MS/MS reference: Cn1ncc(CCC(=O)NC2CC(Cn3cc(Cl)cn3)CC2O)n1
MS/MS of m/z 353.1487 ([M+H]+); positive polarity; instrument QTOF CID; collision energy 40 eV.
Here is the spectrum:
strong (>30%): 79.0550 [C6H7+] 96.0564 [C4H6N3+] 110.0720 [C5H8N3+] 138.0669 [C6H8N3O+]
medium (5-30%): 77.0393 [C6H5+] 83.0617 [C4H7N2+] 96.0818 [C6H10N+] 103.0064 [C3H4ClN2+] 114.0921 [C6H12NO+]
weak (<5%): 97.0641 [C6H9O+] 137.0829 [C6H9N4+] 181.0523 [C9H10ClN2+] 198.0797 [C9H13ClN3+] 199.0639 [C9H12ClN2O+]
Ion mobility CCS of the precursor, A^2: 183.2
